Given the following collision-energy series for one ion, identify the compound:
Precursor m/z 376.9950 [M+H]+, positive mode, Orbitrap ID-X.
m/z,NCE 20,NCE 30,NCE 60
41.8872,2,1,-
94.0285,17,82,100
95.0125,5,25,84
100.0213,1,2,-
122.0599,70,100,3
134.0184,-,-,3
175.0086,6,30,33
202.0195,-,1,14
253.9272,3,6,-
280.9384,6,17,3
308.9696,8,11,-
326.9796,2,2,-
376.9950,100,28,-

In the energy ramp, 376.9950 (C16H14BrN2O2S+) starts as the base peak and 94.0285 (C5H4NO+) ends as it.
Which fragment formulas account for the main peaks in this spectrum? 308.9696 C12H10BrN2OS+; 280.9384 C10H6BrN2OS+; 202.0195 C10H6N2OS+; 122.0599 C7H8NO+; 95.0125 C5H3O2+; 94.0285 C5H4NO+
Identify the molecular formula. C16H13BrN2O2S
Putative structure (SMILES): CCN(C(=O)c1ccco1)c1nc(-c2ccc(Br)cc2)cs1
